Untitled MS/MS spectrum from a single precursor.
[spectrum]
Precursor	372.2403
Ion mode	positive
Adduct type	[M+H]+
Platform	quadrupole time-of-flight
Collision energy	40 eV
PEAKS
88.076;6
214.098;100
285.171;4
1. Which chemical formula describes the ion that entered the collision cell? C20H30N5O2+
2. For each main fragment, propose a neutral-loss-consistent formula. 285.171 C16H21N4O+; 214.098 C12H12N3O+; 88.076 C4H10NO+
3. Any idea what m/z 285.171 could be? C16H21N4O+
4. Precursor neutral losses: C4H9NO (morpholine) to 285.171
5. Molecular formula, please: C20H29N5O2
6. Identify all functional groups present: amide, tertiary amine, benzene ring, morpholine
7. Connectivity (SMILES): Cc1ccc(-n2nc(C)c(C(=O)NCC(C)(C)N3CCOCC3)n2)c(C)c1
8. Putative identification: 2-(2,4-dimethylphenyl)-5-methyl-N-[2-methyl-2-(morpholin-4-yl)propyl]-2H-1,2,3-triazole-4-carboxamide
